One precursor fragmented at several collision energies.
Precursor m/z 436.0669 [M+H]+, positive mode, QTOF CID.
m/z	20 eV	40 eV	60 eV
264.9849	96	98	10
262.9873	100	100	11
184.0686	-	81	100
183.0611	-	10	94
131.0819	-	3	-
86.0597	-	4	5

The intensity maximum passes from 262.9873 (C13H9BrF+) at low energy to 184.0686 (C13H9F+) at high energy.
Empirical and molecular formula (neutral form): C19H19BrFN3O3
Suggested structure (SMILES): NC(=O)C1CN(C(=O)NC(c2ccccc2)c2ccc(Br)cc2F)CCO1
